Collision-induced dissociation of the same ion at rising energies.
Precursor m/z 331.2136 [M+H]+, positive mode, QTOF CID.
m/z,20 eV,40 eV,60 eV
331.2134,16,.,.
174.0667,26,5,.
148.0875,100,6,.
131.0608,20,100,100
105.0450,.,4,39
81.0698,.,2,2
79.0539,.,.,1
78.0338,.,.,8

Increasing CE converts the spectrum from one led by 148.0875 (C8H10N3+) to one led by 131.0608 (C8H7N2+).
FRAGMENTS	174.0667 C9H8N3O+; 148.0875 C8H10N3+; 131.0608 C8H7N2+
FORMULA	C18H26N4O2
SMILES	CC(C)OC1CC(NC(=O)NCc2cn3ccccc3n2)C1(C)C
NAME	3-[2,2-dimethyl-3-(propan-2-yloxy)cyclobutyl]-1-({imidazo[1,2-a]pyridin-2-yl}methyl)urea
